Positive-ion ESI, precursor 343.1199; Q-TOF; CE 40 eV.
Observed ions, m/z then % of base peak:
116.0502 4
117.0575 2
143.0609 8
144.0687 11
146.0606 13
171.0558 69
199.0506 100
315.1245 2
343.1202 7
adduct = [M+H]+
neutral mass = 342.1117
fragments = 199.0506 C11H7N2O2+; 171.0558 C10H7N2O+; 144.0687 C9H8N2+
formula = C20H14N4O2
smiles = O=C(Nc1cccc2ncccc12)c1cccc(Oc2cnccn2)c1
